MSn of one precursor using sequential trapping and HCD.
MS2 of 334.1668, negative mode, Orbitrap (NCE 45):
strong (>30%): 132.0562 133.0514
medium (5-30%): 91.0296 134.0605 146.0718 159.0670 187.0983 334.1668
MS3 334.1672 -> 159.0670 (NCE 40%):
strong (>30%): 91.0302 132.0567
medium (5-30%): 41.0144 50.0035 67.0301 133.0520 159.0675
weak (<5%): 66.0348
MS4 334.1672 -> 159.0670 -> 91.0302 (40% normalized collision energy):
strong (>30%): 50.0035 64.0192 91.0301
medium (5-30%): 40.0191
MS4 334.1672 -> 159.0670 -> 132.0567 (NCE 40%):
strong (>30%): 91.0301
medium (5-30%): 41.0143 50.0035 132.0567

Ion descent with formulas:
C19H20N5O- -(C11H13NO)-> C8H7N4- -(CHN)-> C7H6N3-
adduct: [M-H]-
formula: C19H21N5O
smiles: N1(C(=O)c2ccc(C)cc2)CCC(Nc2ncnn3cccc23)CC1
name: 1-(4-methylbenzoyl)-N-{pyrrolo[2,1-f][1,2,4]triazin-4-yl}piperidin-4-amine
